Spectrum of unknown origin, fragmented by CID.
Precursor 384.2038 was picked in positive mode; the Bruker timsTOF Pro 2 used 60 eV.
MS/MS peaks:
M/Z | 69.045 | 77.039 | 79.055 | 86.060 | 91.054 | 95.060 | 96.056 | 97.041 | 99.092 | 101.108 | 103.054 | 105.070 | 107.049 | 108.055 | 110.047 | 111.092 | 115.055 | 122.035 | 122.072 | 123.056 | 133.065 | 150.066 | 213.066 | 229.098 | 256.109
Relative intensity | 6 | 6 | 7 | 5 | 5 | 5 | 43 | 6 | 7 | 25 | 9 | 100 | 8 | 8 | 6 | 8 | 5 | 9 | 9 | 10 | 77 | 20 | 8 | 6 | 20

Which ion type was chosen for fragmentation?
[M+H]+
Neutral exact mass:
383.1957
Molecular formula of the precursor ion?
C20H26N5O3+
List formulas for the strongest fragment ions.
256.109 C14H14N3O2+, 150.066 C7H8N3O+, 133.065 C9H9O+, 123.056 C6H7N2O+, 122.072 C6H8N3+, 105.070 C8H9+, 101.108 C5H13N2+, 96.056 C4H6N3+
Which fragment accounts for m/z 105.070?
C8H9+
Which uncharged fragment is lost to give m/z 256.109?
C6H12N2O
What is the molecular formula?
C20H25N5O3
What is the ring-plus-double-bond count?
11
Functional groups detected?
amide, tertiary amine, benzene ring, piperazine, pyrazole
Structure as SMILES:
CN1CCN(C(=O)Cn2cc(NC(=O)C3COc4ccccc4C3)cn2)CC1
Any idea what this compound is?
N-{1-[2-(4-methylpiperazin-1-yl)-2-oxoethyl]-1H-pyrazol-4-yl}-3,4-dihydro-2H-1-benzopyran-3-carboxamide
